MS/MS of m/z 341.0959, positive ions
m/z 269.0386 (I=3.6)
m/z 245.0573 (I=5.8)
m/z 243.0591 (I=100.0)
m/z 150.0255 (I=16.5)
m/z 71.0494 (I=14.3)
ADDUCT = [M+H]+
FORMULA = C18H16N2O3S
PRECURSOR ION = C18H17N2O3S+
FRAGMENTS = 269.0386 C14H9N2O2S+, 243.0591 C13H11N2OS+, 150.0255 C7H6N2S+, 71.0494 C4H7O+
SMILES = O=C(Nc1nc2ccc(Oc3ccccc3)cc2s1)C1CCCO1
INSTRUMENT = Bruker timsTOF Pro 2
COLLISION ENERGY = 40 eV
CCS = 185.3
